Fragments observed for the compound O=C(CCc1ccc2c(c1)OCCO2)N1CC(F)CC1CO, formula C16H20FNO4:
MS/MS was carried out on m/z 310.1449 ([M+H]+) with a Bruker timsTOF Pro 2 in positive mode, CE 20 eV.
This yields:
{"data": {"102.0719": [21, "C5H9FN+"], "120.0826": [100, "C5H11FNO+"], "149.0603": 26, "191.0712": 2, "292.1349": [2, "C16H19FNO3+"], "310.1454": [64, "C16H21FNO4+"]}}
Ion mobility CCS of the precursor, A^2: 163.0
